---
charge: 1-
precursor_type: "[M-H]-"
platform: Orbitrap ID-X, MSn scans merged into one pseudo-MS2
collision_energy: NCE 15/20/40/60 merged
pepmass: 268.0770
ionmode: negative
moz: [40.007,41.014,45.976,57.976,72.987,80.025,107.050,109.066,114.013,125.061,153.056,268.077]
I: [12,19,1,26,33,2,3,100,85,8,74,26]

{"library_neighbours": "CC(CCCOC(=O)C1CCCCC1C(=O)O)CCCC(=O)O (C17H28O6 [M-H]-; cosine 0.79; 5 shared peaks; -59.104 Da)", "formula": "C11H15N3O3S", "smiles": "Cc1nnc(NC(=O)C2CCCCC2C(=O)O)s1"}
